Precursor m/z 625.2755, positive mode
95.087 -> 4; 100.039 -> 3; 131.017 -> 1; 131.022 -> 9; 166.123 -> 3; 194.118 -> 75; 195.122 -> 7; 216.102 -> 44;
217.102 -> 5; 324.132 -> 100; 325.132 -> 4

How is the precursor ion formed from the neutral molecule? [2M+Na]+. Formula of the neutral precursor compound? C16H19N3O3. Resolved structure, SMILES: c1(-c2ccoc2)noc(CCC(=O)N2CCC(C3CC3)C2)n1. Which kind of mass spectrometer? Bruker timsTOF Pro 2. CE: 60 eV. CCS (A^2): 243.2.
